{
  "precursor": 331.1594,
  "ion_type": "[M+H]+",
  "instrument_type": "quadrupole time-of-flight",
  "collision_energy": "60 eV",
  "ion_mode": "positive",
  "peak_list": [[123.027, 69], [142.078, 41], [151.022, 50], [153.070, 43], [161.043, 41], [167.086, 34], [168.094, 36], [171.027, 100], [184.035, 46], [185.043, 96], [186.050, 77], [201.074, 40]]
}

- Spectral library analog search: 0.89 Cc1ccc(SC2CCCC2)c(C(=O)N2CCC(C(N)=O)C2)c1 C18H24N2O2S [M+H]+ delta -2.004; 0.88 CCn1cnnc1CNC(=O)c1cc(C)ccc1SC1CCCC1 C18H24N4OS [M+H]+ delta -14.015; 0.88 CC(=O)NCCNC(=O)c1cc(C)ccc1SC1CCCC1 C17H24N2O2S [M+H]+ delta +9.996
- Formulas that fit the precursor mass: C18H28Cl2O (+1.2 ppm), C9H24ClFN8S (+1.2 ppm), C12H26O10 (-1.4 ppm), C17H22N4OS (+2.1 ppm); 45 CHNOPSFCl formulas within 10 ppm
- Elemental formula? C17H22N4OS
- Precursor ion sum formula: C17H23N4OS+
- Major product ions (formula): 186.050 C12H10S+; 185.043 C12H9S+; 171.027 C11H7S+; 151.022 C8H7OS+; 123.027 C7H7S+
- Structure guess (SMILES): Cc1ccc(SC2CCCC2)c(C(=O)NCc2ncnn2C)c1
